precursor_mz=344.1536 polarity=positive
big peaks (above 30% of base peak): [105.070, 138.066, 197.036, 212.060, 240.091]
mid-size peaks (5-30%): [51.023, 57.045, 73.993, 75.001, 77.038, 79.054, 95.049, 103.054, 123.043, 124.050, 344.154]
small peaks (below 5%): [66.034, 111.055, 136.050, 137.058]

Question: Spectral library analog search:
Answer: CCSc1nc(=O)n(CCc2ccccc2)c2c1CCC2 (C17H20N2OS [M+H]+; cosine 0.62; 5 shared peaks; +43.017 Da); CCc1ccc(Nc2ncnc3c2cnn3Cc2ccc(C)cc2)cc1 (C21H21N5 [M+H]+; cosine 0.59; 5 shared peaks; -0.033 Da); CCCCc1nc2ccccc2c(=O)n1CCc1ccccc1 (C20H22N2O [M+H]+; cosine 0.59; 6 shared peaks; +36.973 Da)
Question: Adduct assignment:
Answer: [M+H]+
Question: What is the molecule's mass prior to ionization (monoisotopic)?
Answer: 343.1467
Question: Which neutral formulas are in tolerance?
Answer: C13H26FNO6S (-0.5 ppm), C17H21N5OS (-1.0 ppm), C18H27Cl2NO (-1.9 ppm); 22 CHNOPSFCl formulas within 5 ppm
Question: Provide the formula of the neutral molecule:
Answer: C17H21N5OS
Question: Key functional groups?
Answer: methoxy; thioether; benzene ring; pyrazole
Question: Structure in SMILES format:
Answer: CCn1c(SCCc2ccccc2)nnc1-c1cn(C)nc1OC
Question: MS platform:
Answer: Orbitrap ID-X, MSn scans merged into one pseudo-MS2
Question: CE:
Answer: stepped or merged NCE 20/40/45/60
